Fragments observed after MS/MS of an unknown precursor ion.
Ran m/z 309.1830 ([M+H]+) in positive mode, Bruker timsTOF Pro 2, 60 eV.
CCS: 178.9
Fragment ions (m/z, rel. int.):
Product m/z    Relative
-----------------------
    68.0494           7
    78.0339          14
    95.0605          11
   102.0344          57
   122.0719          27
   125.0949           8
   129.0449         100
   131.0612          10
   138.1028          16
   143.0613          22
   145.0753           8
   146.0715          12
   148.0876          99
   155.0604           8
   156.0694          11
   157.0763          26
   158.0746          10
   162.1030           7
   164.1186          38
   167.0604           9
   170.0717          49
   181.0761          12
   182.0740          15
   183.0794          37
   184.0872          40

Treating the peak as [M+H]+ leaves a neutral of 309.1830 - 1.0073 = 308.1757 Da.
Note: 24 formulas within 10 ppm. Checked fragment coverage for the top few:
C14H21FN6O -1.2 ppm, 82%
C17H20N6 +2.5 ppm, 96%
C14H24N6S -8.4 ppm, 76%
Chosen: C17H20N6. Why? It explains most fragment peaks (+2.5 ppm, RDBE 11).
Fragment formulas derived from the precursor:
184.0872 C11H10N3+, loss of C6H11N3
183.0794 C11H9N3+, loss of C6H12N3
170.0717 C10H8N3+, loss of C7H13N3
164.1186 C9H14N3+, loss of C8H7N3
157.0763 C10H9N2+, loss of C7H12N4
148.0876 C8H10N3+, loss of C9H11N3
143.0613 C9H7N2+, loss of C8H14N4
129.0449 C8H5N2+, loss of C9H16N4
122.0719 C6H8N3+, loss of C11H13N3
Bond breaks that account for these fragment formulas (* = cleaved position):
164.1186 *C1CCc2nc(C(C)C)nn2C1
129.0449 *c1cnc2ccccc2n1
The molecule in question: N-[2-(propan-2-yl)-5H,6H,7H,8H-[1,2,4]triazolo[1,5-a]pyridin-6-yl]quinoxalin-2-amine (C17H20N6), SMILES CC(C)c1nc2n(n1)CC(Nc1cnc3ccccc3n1)CC2.
